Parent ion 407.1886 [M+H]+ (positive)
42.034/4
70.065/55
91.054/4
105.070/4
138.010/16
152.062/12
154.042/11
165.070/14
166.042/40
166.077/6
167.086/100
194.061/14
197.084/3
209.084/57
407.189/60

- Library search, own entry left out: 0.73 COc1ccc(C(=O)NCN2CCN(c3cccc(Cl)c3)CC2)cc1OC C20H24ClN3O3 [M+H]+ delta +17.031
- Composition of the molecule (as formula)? C25H27ClN2O
- Compound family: Diphenylmethanes
- Moieties: alcohol, tertiary amine, aniline nitrogen, benzene ring, piperazine, aryl chloride
- What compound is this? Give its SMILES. OC(CN1CCN(c2cccc(Cl)c2)CC1)C(c1ccccc1)c1ccccc1
- Instrument: Orbitrap ID-X
- Energy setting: NCE 20/45/60 merged
